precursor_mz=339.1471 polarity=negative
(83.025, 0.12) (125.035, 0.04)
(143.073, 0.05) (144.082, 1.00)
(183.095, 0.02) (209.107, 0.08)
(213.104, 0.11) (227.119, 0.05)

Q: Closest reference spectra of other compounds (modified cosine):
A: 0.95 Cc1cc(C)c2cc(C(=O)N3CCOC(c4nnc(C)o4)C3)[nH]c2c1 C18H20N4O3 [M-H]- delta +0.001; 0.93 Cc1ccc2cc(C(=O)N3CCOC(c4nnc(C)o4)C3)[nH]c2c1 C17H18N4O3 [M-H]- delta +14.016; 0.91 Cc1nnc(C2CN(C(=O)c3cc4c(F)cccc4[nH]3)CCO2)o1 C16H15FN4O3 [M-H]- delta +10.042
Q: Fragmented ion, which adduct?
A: [M-H]-
Q: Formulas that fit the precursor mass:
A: C11H26ClN6O2P (+0.1 ppm), C18H20N4O3 (+2.5 ppm), C11H17FN10O2 (+7.0 ppm); 48 CHNOPSFCl formulas within 10 ppm
Q: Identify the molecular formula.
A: C18H20N4O3
Q: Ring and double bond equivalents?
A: 11
Q: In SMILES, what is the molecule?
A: Cc1nnc(C2CN(C(=O)c3cc4c(C)c(C)ccc4[nH]3)CCO2)o1
Q: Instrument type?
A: Bruker timsTOF Pro 2
Q: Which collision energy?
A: 40 eV
Q: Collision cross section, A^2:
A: 182.3
